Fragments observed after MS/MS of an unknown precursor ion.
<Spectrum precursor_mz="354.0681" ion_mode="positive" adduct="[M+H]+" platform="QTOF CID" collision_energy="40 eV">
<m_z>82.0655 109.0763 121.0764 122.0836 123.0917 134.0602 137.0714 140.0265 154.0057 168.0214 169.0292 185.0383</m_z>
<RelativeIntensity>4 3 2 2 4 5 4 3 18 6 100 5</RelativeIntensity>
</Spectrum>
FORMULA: C15H16ClN3O3S
SMILES: O=S(=O)(c1cn2c(n1)CCCC2)N1CCOc2c(Cl)cccc21
